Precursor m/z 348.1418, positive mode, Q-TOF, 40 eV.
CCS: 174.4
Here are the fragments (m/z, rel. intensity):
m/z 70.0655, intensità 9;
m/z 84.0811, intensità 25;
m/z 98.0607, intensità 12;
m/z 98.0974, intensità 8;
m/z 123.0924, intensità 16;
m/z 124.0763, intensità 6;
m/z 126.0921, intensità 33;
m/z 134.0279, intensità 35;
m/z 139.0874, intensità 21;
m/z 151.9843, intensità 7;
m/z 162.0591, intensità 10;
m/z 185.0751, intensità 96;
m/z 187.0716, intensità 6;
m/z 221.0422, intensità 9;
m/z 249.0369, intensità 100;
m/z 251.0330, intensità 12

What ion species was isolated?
[M+H]+
Interpreted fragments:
249.0369 C8H13N2O3S2+; 185.0751 C8H13N2OS+; 139.0874 C7H11N2O+; 134.0279 C4H8NO2S+; 126.0921 C7H12NO+; 123.0924 C7H11N2+; 98.0607 C5H8NO+; 84.0811 C5H10N+
Interpret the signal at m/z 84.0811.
C5H10N+
The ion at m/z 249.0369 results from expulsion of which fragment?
C6H13N
Anyone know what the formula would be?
C14H25N3O3S2
Rings/DBs:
4
Assigned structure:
O=C(C1CSCN1S(=O)(=O)N1CCCCCC1)N1CCCC1
